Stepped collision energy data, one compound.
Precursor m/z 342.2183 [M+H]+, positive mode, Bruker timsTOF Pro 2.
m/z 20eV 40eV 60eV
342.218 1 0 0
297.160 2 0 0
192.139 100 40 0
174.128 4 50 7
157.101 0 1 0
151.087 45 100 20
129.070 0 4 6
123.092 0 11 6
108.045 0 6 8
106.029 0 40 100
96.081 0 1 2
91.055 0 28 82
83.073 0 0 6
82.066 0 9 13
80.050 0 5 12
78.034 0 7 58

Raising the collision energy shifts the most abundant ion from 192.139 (C12H18NO+) to 106.029 (C6H4NO+).
1. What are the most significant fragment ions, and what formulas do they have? 192.139 C12H18NO+, 174.128 C12H16N+, 151.087 C8H11N2O+, 123.092 C7H11N2+, 106.029 C6H4NO+, 91.055 C7H7+, 82.066 C5H8N+, 80.050 C5H6N+
2. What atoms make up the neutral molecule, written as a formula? C20H27N3O2
3. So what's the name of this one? 5-{[3-(hydroxymethyl)-3-phenylpiperidin-1-yl]methyl}-N,N-dimethyl-1H-pyrrole-2-carboxamide
4. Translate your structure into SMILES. CN(C)C(=O)c1ccc(CN2CCCC(CO)(c3ccccc3)C2)[nH]1
